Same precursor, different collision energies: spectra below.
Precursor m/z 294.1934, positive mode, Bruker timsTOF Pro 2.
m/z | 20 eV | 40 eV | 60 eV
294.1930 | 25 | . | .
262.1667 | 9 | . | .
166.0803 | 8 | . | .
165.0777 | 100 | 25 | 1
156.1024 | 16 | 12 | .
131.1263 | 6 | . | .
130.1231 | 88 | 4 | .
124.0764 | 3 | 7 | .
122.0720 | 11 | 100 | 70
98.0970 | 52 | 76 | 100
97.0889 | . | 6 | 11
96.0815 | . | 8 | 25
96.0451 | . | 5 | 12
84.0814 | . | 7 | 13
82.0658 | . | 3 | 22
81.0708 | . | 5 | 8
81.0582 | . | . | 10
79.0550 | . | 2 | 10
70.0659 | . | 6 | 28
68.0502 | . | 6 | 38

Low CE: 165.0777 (C7H9N4O+) most intense. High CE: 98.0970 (C6H12N+) most intense.
{"adduct": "[M+H]+", "fragments": "165.0777 C7H9N4O+, 156.1024 C8H14NO2+, 130.1231 C7H16NO+, 122.0720 C6H8N3+, 98.0970 C6H12N+, 97.0889 C6H11N+, 96.0815 C6H10N+, 96.0451 C5H6NO+", "formula": "C14H23N5O2", "smiles": "COC1(C)CCCN(C(=O)NCc2nc(C3CC3)n[nH]2)C1"}
